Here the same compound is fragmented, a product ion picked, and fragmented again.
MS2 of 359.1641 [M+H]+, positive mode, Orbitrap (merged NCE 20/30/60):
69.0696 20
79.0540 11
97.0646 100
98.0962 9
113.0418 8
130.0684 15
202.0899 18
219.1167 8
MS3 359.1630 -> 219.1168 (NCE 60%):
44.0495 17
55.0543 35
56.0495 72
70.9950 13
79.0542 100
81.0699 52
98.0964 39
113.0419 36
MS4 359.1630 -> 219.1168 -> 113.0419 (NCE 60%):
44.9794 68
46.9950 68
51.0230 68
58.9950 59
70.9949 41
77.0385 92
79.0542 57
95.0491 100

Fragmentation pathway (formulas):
C16H27N2O5S+ -(C7H8O3)-> C9H19N2O2S+ -(C3H10N2O2)-> C6H9S+
Which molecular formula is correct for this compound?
C16H26N2O5S
What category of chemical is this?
Organic acids and derivatives > Carboxylic acids and derivatives > Amino acids, peptides, and analogues
What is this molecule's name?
Cilastatin
Write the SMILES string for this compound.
CC1(C)CC1C(=O)NC(=CCCCCSCC(N)C(=O)O)C(=O)O
